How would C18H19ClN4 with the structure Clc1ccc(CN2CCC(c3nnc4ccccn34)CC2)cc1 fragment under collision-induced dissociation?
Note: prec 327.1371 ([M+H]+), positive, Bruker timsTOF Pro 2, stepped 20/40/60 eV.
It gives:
strong (>30%): 125.016 327.138
medium (5-30%): 89.039 120.056
weak (<5%): 99.000 82.065 206.073
